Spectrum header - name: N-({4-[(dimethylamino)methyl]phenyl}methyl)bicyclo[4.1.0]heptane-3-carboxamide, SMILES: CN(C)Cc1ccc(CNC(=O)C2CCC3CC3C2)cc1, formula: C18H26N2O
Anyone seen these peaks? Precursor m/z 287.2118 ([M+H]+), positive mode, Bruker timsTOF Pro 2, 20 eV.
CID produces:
+++ (over 30%) at m/z 242.155 [C16H20NO+].
++ (5 to 30%) at m/z 95.086 [C7H11+], 120.081 [C8H10N+], 287.212 [C18H27N2O+].
+ (up to 5%) at m/z 105.070 [C8H9+].
Collision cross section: 182.8
